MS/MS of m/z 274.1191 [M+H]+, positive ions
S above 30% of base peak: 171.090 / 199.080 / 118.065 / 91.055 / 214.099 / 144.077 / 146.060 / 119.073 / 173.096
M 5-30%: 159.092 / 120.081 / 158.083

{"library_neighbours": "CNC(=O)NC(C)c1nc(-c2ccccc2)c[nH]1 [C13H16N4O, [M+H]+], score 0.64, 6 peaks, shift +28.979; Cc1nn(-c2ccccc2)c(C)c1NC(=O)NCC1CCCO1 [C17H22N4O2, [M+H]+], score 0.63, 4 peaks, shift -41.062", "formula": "C14H15N3O3", "groups": "amide; methoxy; benzene ring; pyrimidine", "smiles": "COCC(=O)Nc1ccc(Oc2ncccn2)cc1C", "instrument": "Bruker timsTOF Pro 2", "collision_energy": "40 eV", "ccs": "171.4"}
